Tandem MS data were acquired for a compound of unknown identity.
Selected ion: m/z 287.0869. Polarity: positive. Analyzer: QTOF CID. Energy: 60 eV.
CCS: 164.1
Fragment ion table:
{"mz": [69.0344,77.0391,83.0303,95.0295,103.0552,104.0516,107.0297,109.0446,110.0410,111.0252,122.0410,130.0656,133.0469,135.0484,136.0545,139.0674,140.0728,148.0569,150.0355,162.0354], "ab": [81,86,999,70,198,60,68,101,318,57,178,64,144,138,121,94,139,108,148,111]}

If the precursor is [M+H]+, then M = 287.0869 - 1.0073 = 286.0796 Da.
formula_candidates=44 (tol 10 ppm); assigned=C12H15FN2O3S; error=+3.1 ppm; rdbe=6
Interpretation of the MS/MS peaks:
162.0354 C9H5FNO+, loss of C3H11NO2S
150.0355 C8H5FNO+, loss of C4H11NO2S
148.0569 C9H7FN+, loss of C3H9NO3S
136.0545 C8H7FN+, loss of C4H9NO3S
122.0410 C7H5FN+, loss of C5H11NO3S
110.0410 C6H5FN+, loss of C6H11NO3S
109.0446 C7H6F+, loss of C5H10N2O3S; fluorobenzyl
77.0391 C6H5+, loss of C6H11FN2O3S; phenyl
69.0344 C4H5O+, loss of C8H11FN2O2S
Candidate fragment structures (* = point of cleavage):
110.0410 *Nc1ccc(F)c(*)c1
69.0344 *C(=O)C1CC1
Structure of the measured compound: N-[3-(dimethylsulfamoyl)-4-fluorophenyl]cyclopropanecarboxamide, C12H15FN2O3S, C(=O)(Nc1ccc(F)c(S(=O)(=O)N(C)C)c1)C1CC1.
